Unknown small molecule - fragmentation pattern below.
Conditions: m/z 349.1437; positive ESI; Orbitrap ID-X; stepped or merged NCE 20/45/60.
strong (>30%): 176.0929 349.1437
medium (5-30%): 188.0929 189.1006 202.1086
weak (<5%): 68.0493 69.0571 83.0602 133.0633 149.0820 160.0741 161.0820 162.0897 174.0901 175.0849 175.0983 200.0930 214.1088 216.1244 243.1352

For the [M+H]+ case the neutral comes to 349.1437 - 1.0073 = 348.1364 Da.
Taking C15H20N6O2S from the 38 candidates at 5 ppm (-1.2 ppm error, RDBE 9).
Formulas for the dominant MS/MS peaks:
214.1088 C11H12N5+, loss of C4H9NO2S
202.1086 C10H12N5+, loss of C5H9NO2S
189.1006 C9H11N5+, loss of C6H10NO2S
188.0929 C9H10N5+, loss of C6H11NO2S
176.0929 C8H10N5+, loss of C7H11NO2S
68.0493 C4H6N+, loss of C11H15N5O2S
Annotation: N1(S(=O)(=O)C2CC2)CCN(c2cc(-n3cc(C)cn3)ncn2)CC1, C15H20N6O2S
